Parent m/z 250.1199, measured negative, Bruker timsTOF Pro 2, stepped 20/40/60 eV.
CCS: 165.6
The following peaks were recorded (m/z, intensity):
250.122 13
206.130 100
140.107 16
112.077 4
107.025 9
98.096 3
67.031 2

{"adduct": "[M-H]-", "neutral_mass": "251.1270", "precursor_ion": "C12H16N3O3-", "fragments": "206.130 C11H16N3O-, 140.107 C8H14NO-, 112.077 C6H10NO-, 107.025 C5H3N2O-", "neutral_losses": "CO2 (carbon dioxide) to 206.130", "formula": "C12H17N3O3", "rdbe": "6", "groups": "carboxylic acid; amide; pyrazole", "smiles": "CCN(CC1CC1)C(=O)Cn1cc(C(=O)O)cn1"}
